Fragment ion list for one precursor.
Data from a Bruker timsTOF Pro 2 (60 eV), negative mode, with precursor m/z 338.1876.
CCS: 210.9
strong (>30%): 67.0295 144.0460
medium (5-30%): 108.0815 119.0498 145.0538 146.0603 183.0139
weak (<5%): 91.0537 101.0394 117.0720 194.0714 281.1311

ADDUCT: [M-H]-
NEUTRAL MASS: 339.1947
FORMULA: C20H25N3O2
SMILES: n1ccc(C(=O)NC2CC2c2ccc(OCC)cc2)n1C1CCCC1
